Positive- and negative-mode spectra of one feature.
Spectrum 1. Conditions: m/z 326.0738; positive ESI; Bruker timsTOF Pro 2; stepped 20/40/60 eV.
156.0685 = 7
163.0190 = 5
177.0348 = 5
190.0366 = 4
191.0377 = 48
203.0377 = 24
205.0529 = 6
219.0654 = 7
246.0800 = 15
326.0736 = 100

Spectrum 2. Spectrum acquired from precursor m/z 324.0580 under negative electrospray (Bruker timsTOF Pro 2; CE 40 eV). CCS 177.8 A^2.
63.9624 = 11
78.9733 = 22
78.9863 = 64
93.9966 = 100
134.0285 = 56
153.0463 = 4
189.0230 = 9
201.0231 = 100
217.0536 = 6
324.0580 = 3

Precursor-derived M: 325.0665 from 326.0738 as [M+H]+, 325.0653 from 324.0580 as [M-H]-.
Question: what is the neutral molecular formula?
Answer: C14H16ClN3O2S
Question: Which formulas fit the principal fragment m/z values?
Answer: from the [M-H]- precursor, 201.0231 C11H6ClN2-; 134.0285 C4H8NO2S-; 93.9966 CH4NO2S-; 78.9863 CH3O2S-; 78.9733 HNO2S-
Question: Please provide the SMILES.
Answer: CS(=O)(=O)NC1CCN(c2ccnc3ccc(Cl)cc23)C1
Question: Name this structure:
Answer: N-[1-(6-chloroquinolin-4-yl)pyrrolidin-3-yl]methanesulfonamide
